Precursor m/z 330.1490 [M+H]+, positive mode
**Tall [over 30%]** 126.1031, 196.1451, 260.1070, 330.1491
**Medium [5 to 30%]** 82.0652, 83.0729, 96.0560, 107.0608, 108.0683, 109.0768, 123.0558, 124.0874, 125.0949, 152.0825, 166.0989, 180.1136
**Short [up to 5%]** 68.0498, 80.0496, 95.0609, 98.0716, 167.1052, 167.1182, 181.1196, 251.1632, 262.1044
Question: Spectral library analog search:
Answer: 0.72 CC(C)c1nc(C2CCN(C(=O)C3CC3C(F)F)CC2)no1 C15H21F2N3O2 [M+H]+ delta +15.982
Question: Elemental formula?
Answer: C14H23N3O4S
Question: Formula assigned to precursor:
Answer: C14H24N3O4S+
Question: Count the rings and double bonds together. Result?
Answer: 5
Question: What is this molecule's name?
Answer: 2-methanesulfonyl-1-{3-[5-(propan-2-yl)-1,2,4-oxadiazol-3-yl]piperidin-1-yl}propan-1-one
Question: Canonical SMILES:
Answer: CC(C)c1nc(C2CCCN(C(=O)C(C)S(C)(=O)=O)C2)no1
Question: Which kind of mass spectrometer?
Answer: Bruker timsTOF Pro 2
Question: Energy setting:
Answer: 20/40/60 eV combined
Question: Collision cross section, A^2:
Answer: 167.1
